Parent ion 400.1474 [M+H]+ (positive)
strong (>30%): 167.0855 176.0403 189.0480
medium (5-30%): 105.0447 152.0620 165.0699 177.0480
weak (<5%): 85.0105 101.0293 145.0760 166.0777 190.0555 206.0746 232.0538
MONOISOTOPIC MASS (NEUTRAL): 399.1405. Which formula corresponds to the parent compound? C24H21N3OS. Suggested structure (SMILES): N(CCc1csc(-c2ccncc2)n1)C(=O)C(c1ccccc1)c1ccccc1. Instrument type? Orbitrap ID-X. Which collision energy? 60% (normalized).
